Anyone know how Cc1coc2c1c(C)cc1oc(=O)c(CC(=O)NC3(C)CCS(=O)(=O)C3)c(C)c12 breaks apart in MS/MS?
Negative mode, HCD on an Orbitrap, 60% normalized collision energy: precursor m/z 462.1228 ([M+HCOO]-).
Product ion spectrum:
strong (>30%): 199.075 241.086 44.998
medium (5-30%): 213.091
weak (<5%): 67.018 187.076 197.096 63.962
